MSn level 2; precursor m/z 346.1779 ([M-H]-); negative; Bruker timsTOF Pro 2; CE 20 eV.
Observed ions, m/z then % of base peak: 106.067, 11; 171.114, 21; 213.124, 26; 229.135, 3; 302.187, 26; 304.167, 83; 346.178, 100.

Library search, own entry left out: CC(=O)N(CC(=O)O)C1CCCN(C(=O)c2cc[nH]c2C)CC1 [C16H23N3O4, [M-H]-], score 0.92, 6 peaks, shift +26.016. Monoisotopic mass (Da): 347.1845. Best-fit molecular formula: C18H25N3O4. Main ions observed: 304.167 C16H22N3O3-; 302.187 C17H24N3O2-; 229.135 C14H17N2O-; 213.124 C10H17N2O3-; 171.114 C8H15N2O2-; 106.067 C7H8N-. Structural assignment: C(C)(=O)N(CC(=O)O)C1CCCN(C(=O)Cc2ccc(C)nc2)CC1.
